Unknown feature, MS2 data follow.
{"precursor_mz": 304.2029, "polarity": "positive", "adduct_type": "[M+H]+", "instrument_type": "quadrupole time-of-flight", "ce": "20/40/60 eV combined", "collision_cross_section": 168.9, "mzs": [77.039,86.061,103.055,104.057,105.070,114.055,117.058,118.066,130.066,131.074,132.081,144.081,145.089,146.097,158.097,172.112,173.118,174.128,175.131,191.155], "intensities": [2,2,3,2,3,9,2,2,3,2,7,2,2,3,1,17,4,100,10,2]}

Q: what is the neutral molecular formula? C17H25N3O2. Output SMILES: CC(=O)N(C)CC(=O)NC(C)c1cccc(N2CCCC2)c1.
